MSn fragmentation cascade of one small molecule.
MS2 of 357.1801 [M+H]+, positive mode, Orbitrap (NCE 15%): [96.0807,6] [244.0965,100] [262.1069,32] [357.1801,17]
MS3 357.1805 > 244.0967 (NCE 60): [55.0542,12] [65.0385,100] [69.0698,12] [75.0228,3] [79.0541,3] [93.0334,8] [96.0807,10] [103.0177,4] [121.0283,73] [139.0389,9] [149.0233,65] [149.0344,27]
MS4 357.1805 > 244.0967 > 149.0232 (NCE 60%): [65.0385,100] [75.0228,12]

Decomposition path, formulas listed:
C20H25N2O4+ -(C6H11NO)-> C14H14NO3+
{"formula": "C20H24N2O4", "smiles": "O=C1CCCCCN1C(=O)c1cccc(C(=O)N2CCCCCC2=O)c1"}
